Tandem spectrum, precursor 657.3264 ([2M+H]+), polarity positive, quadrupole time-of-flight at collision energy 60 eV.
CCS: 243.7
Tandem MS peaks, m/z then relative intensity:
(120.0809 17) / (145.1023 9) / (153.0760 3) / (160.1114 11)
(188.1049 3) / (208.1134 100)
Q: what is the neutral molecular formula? C19H21FN2O2. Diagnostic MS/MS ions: 120.0809 = phenylalanine immonium. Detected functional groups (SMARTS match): amide; benzene ring. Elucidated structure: CC(C)(F)C(=O)NC(Cc1ccccc1)C(=O)Nc1ccccc1. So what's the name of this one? (2R)-2-(2-fluoro-2-methylpropanamido)-N,3-diphenylpropanamide.
